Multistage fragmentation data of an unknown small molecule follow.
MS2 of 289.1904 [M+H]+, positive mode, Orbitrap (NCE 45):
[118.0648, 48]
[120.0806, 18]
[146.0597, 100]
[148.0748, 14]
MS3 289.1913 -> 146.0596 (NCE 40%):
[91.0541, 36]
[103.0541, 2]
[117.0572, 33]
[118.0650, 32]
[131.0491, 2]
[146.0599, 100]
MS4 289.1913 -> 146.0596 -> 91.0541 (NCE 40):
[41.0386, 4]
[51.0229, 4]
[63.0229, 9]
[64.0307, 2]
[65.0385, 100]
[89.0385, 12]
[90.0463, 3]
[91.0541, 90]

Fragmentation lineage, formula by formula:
C17H25N2O2+ -(C8H17NO)-> C9H8NO+ -(C2HNO)-> C7H7+
Q: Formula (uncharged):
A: C17H24N2O2
Q: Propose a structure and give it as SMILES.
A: CCCC1(CO)CCN(C(=O)c2cccnc2C2CC2)C1
